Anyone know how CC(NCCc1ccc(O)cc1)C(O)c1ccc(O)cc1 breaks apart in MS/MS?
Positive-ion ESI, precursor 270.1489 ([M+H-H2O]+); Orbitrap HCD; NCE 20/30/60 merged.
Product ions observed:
- strong, over 30%: 121.064 / 270.149 / 150.091 / 103.054
- medium, 5 to 30%: 95.049 / 93.069 / 91.054 / 105.069 / 133.064
- weak, up to 5%: 77.038
